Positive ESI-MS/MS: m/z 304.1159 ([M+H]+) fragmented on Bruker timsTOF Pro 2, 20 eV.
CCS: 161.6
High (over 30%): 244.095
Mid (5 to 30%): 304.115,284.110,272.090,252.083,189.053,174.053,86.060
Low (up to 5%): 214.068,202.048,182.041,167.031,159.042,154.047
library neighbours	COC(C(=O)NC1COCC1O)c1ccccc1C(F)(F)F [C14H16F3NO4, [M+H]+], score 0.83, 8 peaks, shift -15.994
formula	C14H16F3NO3
fragments	284.110 C14H16F2NO3+, 272.090 C13H13F3NO2+, 252.083 C13H12F2NO2+, 244.095 C12H13F3NO+, 189.053 C9H8F3O+, 174.053 C8H7F3N+, 159.042 C8H6F3+, 86.060 C4H8NO+
neutral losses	FH (hydrogen fluoride) to 284.110, CH4O (methanol) to 272.090
smiles	FC(F)(F)c1ccccc1C(OC)C(=O)NC1CC(O)C1
